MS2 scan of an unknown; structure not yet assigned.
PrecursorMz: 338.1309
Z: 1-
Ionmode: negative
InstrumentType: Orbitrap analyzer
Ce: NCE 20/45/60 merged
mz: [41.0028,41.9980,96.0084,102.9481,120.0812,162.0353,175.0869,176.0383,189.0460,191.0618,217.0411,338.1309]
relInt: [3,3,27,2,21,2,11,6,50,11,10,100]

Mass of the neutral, [M-H]- basis: 338.1309 + 1.0073 = 339.1382 Da
Of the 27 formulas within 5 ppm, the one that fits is C19H18FN3O2 (-0.4 ppm, RDBE 12).
Going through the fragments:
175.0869 C10H11N2O-, loss of C9H6FNO
120.0812 C8H10N-, loss of C11H7FN2O2
41.0028 C2HO-, loss of C17H16FN3O
This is N-(2,5-DIMETHYLPHENYL)-2-[3-(4-FLUOROPHENYL)-5-OXO-2,5-DIHYDRO-1H-PYRAZOL-1-YL]ACETAMIDE (C19H18FN3O2): Cc1ccc(C)c(NC(=O)Cn2[nH]c(-c3ccc(F)cc3)cc2=O)c1
